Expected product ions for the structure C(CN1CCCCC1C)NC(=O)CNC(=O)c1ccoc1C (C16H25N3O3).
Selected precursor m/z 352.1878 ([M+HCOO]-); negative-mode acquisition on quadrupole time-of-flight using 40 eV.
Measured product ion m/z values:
#1 306.182[37]
#2 224.140[100]
#3 196.145[12]
#4 164.036[3]
#5 138.056[28]
#6 124.040[6]
#7 108.045[4]
#8 81.034[34]
